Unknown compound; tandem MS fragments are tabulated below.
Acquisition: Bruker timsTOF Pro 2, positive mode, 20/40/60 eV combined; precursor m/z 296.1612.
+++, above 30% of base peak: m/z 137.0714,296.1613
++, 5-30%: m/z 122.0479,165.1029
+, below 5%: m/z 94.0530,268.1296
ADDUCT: [M+H]+
FORMULA: C14H21N3O4
SMILES: CCn1nc(C(C)C)cc1C(=O)N1CCOC(C(=O)O)C1
